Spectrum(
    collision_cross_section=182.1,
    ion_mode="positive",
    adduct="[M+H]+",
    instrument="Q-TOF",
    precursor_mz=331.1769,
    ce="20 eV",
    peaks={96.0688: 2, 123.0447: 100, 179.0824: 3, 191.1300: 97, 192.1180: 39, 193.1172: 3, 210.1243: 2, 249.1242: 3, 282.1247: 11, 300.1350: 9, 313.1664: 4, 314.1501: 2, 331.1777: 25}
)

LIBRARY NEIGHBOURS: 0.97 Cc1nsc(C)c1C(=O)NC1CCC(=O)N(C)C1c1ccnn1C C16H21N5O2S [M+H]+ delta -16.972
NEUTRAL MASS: 330.1692
CANDIDATE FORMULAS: C9H24ClFN8O2 (+0.4 ppm), C17H22N4O3 (+1.3 ppm), C13H26F3N2O2P (+3.7 ppm), C17H22F4N2 (-6.9 ppm), C12H28F2N4S2 (-8.2 ppm); 39 CHNOPSFCl formulas within 10 ppm
FORMULA: C17H22N4O3
NEUTRAL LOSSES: H2O (water) to 313.1664; CH5N (methylamine) to 300.1350
RDBE: 9
SMILES: CCc1occc1C(=O)NC1CCC(=O)N(C)C1c1ccnn1C
